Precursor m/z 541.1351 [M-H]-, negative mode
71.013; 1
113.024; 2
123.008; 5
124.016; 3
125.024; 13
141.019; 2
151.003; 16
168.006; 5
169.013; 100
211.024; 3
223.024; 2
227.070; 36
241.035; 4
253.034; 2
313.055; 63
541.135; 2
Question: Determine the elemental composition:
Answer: C27H26O12
Question: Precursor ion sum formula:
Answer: C27H25O12-
Question: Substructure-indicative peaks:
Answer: 169.013 = gallate
Question: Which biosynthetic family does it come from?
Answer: Shikimates and Phenylpropanoids / Stilbenoids / Monomeric stilbenes
Question: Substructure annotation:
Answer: ester; phenol; alcohol; glycoside; benzene ring
Question: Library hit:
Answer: Resveratrol 4'-(6-galloylglucoside)
Question: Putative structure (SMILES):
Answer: O=C(OCC1OC(Oc2ccc(C=Cc3cc(O)cc(O)c3)cc2)C(O)C(O)C1O)c1cc(O)c(O)c(O)c1
Question: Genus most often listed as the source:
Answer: Rheum
Question: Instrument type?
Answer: Orbitrap ID-X
Question: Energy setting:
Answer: 45% (normalized)
